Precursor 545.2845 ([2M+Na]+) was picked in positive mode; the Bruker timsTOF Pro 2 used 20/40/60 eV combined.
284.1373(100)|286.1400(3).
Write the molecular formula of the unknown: C14H19N3O2
